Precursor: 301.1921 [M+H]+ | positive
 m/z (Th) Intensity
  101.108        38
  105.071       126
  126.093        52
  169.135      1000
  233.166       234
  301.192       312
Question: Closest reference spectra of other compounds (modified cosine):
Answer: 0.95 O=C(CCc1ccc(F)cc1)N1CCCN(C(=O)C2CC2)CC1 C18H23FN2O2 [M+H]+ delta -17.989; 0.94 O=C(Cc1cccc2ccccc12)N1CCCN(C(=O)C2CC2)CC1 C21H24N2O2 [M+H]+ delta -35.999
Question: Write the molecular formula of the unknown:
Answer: C18H24N2O2
Question: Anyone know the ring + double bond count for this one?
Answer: 8
Question: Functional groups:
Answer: amide, benzene ring
Question: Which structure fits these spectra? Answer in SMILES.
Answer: CC(C(=O)N1CCCN(C(=O)C2CC2)CC1)c1ccccc1
Question: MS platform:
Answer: Bruker timsTOF Pro 2
Question: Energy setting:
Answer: 20 eV
Question: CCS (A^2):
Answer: 165.7
